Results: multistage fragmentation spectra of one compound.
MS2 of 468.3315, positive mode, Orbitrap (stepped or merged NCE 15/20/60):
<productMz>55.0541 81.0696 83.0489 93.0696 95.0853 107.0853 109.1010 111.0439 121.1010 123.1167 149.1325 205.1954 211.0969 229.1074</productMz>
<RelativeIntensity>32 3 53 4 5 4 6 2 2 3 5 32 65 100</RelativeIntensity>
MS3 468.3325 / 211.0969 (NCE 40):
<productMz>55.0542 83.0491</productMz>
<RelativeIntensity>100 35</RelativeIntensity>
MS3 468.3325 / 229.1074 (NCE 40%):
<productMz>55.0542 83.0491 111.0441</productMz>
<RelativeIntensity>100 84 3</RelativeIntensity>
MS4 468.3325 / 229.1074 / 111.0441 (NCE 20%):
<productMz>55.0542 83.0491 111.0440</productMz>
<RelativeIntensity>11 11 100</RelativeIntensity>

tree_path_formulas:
C26H46NO6+, minus C15H31NO2 gives C11H15O4+
C26H46NO6+, minus C15H29NO gives C11H17O5+, minus C5H10O3 gives C6H7O2+
Precursor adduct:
[M+NH4]+
State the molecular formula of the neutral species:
C26H42O6
What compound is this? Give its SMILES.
C=C1CCCC2(C)CCC(C(C)(C)OC3OC(C)C(O)C(O)C3OC(=O)C(C)=CC)CC12
